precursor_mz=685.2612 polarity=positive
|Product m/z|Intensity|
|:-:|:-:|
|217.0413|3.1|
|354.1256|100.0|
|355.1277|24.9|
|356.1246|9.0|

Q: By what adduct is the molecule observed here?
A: [2M+Na]+
Q: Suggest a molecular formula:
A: C17H21N3O2S
Q: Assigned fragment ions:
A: 217.0413 C9H10N2NaOS+
Q: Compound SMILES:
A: Cc1csc(C(NC(=O)NCCc2ccc(O)cc2)C2CC2)n1
Q: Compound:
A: 3-[cyclopropyl(4-methyl-1,3-thiazol-2-yl)methyl]-1-[2-(4-hydroxyphenyl)ethyl]urea
Q: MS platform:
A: Bruker timsTOF Pro 2
Q: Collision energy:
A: 20/40/60 eV combined
Q: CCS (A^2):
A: 250.9
